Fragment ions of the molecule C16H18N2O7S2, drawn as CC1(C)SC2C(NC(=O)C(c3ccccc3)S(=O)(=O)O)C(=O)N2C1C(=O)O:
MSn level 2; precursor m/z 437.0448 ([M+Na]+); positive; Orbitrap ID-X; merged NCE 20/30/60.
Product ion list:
[104.9618:4] <H2NaO3S+> / [114.0368:5] <C5H8NS+> / [157.0257:5] / [160.0429:5] <C6H10NO2S+> / [167.0613:6] <C6H12N2NaS+> / [182.0245:22] <C6H9NNaO2S+> / [196.0367:22] <C10H7NNaO2+> / [198.0526:11] <C10H9NNaO2+> / [211.0512:100] <C7H12N2NaO2S+> / [214.0478:13] / [239.0461:19] <C8H12N2NaO3S+> / [250.0142:6] <C9H9NNaO4S+> / [278.0098:17] <C10H9NNaO5S+> / [437.0458:16] <C16H18N2NaO7S2+>
